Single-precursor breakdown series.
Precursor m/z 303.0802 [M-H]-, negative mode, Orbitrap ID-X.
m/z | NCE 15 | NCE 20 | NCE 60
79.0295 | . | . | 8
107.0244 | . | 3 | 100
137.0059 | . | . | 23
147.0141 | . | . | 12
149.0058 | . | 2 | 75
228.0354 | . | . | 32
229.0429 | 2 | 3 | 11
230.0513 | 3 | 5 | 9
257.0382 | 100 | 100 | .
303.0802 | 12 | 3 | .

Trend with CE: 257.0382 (C13H9N2O2S-) dominant early, 107.0244 (C5H3N2O-) dominant late.
Which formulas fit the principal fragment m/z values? 257.0382 C13H9N2O2S-, 229.0429 C12H9N2OS-, 228.0354 C12H8N2OS-, 149.0058 C8H5OS-, 137.0059 C7H5OS-, 107.0244 C5H3N2O-
Candidate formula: C15H16N2O3S
State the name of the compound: ETHYL 2-[(4-HYDROXY-6-METHYLPYRIMIDIN-2-YL)SULFANYL]-2-PHENYLACETATE
Resolved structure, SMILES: CCOC(=O)C(Sc1nc(=O)cc(C)[nH]1)c1ccccc1
